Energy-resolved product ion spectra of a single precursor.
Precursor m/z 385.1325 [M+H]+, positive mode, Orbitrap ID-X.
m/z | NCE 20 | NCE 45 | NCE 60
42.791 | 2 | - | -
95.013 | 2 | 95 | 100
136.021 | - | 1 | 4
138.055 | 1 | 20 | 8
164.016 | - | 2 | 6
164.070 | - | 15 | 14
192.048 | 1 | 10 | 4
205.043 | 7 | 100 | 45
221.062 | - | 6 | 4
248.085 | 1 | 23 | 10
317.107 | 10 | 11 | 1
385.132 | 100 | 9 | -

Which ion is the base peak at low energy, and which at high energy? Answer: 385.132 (C19H21N4O3S+) and 95.013 (C5H3O2+), respectively.
1. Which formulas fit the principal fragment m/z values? 317.107 C15H17N4O2S+; 248.085 C12H14N3OS+; 205.043 C10H9N2OS+; 164.070 C9H10NO2+; 138.055 C7H8NO2+; 95.013 C5H3O2+
2. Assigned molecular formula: C19H20N4O3S
3. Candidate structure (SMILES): Cn1c(N2CCN(C(=O)c3ccco3)CC2)nc2sc3c(c2c1=O)CCC3
